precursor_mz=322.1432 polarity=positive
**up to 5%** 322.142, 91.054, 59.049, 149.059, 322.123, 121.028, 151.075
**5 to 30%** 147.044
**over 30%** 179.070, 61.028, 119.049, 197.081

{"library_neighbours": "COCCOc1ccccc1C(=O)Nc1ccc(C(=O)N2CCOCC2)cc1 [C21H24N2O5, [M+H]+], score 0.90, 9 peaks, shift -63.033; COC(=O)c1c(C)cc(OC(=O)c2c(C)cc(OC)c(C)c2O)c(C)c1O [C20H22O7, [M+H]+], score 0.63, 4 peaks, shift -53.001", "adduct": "[M+H]+", "neutral_mass": "321.1365", "formula": "C20H19NO3", "fragments": "179.070 C10H11O3+; 119.049 C8H7O+; 61.028 C2H5O2+", "groups": "amide; methoxy; benzene ring", "smiles": "COCCOc1ccccc1C(=O)Nc1cccc2ccccc12", "instrument": "Orbitrap ID-X", "collision_energy": "NCE 20"}
